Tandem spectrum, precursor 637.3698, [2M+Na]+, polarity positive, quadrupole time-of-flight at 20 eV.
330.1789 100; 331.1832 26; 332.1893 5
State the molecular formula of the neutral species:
C16H25N3O3
Elemental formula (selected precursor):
C32H50N6NaO6+
Write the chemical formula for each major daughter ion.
330.1789 C16H25N3NaO3+
